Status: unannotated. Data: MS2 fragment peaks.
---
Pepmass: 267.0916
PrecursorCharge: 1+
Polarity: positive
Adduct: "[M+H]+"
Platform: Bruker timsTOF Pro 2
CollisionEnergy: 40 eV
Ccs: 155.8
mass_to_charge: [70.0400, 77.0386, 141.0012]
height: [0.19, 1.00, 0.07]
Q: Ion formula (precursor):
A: C11H15N4O2S+
Q: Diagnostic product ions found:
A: 77.0386 = phenyl
Q: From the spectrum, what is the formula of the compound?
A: C11H14N4O2S
Q: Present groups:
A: sulfonamide; benzene ring
Q: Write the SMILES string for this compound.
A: CC(Cn1cncn1)NS(=O)(=O)c1ccccc1
